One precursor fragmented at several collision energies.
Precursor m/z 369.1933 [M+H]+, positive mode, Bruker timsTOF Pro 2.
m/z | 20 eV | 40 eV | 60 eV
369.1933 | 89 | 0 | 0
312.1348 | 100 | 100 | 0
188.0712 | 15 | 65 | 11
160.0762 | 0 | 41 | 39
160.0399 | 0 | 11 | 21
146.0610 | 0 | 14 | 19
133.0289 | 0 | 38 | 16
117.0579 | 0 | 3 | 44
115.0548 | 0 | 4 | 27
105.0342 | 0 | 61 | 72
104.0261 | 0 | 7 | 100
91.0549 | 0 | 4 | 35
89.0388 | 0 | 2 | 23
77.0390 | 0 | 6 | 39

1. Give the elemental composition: C20H24N4O3
2. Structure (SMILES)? CCn1cc(C2CN(C(=O)c3ccc(C(=O)NC4CC4)cc3)CCO2)cn1
